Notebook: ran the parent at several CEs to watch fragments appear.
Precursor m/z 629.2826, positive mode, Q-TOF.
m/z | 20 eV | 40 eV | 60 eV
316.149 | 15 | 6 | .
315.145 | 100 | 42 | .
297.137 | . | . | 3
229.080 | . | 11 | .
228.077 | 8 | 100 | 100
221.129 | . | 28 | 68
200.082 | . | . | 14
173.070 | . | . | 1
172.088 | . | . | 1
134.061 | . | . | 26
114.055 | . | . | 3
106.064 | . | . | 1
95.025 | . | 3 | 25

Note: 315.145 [C16H19N4O3+] is the top peak at low CE, replaced by 228.077 [C12H10N3O2+] once the energy is high.
1. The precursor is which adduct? [2M+H]+
2. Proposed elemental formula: C16H18N4O3
3. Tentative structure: Cc1ccc(NC(=O)c2cnc[nH]2)cc1C(=O)N1CCOCC1
